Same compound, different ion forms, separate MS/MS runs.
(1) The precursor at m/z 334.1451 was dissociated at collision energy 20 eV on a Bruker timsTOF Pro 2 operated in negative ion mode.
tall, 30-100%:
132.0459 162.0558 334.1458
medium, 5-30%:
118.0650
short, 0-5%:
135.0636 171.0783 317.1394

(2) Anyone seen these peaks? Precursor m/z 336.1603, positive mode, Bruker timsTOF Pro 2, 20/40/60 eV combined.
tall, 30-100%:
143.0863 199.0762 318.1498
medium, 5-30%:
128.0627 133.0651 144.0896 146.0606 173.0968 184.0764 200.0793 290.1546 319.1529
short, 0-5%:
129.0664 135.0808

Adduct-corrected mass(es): 335.1524 from 334.1451 as [M-H]-, 335.1530 from 336.1603 as [M+H]+.
- Assigned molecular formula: C21H21NO3
- Top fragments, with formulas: from the [M+H]+ precursor, 318.1498 C21H20NO2+, 199.0762 C13H11O2+, 146.0606 C9H8NO+, 143.0863 C11H11+, 128.0627 C10H8+
- Annotation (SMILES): CCc1ccc(-c2ccc(C(=O)Nc3cc(CO)ccc3C)o2)cc1
- Exam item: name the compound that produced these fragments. 5-(4-ethylphenyl)-N-[5-(hydroxymethyl)-2-methylphenyl]furan-2-carboxamide
